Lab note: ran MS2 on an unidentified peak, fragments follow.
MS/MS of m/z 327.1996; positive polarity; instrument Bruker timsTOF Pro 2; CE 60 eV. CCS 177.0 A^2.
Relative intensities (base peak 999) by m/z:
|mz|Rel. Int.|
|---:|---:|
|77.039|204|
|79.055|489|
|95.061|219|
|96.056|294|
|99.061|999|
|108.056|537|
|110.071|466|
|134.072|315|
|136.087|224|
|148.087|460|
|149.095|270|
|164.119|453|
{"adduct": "[M+H]+", "formula": "C16H24F2N4O", "smiles": "Cn1nccc1N1CCCC(NC(=O)C2CCCC(F)(F)C2)C1"}
